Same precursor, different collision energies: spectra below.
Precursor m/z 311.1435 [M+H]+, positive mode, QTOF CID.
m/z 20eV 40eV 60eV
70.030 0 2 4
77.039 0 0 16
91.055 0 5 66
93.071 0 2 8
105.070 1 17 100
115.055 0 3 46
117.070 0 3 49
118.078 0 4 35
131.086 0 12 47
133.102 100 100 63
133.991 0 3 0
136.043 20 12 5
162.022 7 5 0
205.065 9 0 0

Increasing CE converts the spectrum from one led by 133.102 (C10H13+) to one led by 105.070 (C8H9+).
1. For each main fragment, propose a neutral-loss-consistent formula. 136.043 C4H10NO2S+; 133.102 C10H13+; 131.086 C10H11+; 118.078 C9H10+; 117.070 C9H9+; 115.055 C9H7+; 105.070 C8H9+; 91.055 C7H7+
2. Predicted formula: C15H22N2O3S
3. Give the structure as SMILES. Cc1ccc(C)c(C(C)NC(=O)N2CCS(=O)(=O)CC2)c1
